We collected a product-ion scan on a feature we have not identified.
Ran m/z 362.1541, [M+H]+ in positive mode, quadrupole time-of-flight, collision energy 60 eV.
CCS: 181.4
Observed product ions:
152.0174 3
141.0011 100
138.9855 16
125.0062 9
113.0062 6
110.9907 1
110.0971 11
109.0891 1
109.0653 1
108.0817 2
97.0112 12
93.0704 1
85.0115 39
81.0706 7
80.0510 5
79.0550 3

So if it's [M+H]+, the molecule itself is 362.1541 - 1.0073 = 361.1468 Da.
Formula: C18H23N3O3S, +2.2 ppm, RDBE 9 (one of 77 candidates at 10 ppm).
What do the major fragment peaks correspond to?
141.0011 C6H5O2S+, loss of C12H19N3O
138.9855 C6H3O2S+, loss of C12H21N3O
125.0062 C6H5OS+, loss of C12H19N3O2
113.0062 C5H5OS+, loss of C13H19N3O2
110.0971 C7H12N+, loss of C11H12N2O3S
97.0112 C5H5S+, loss of C13H19N3O3
85.0115 C4H5S+, loss of C14H19N3O3
81.0706 C6H9+, loss of C12H15N3O3S
79.0550 C6H7+, loss of C12H17N3O3S
Fragment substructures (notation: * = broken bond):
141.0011 *Cc1ccsc1C(=O)O
138.9855 *Cc1ccsc1C(=O)O
125.0062 *Cc1ccsc1C(*)=O
113.0062 *C(=O)c1sccc1*
In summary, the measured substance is CC(C)c1noc(C23CCCC2CN(Cc2ccsc2C(=O)O)C3)n1, of composition C18H23N3O3S.
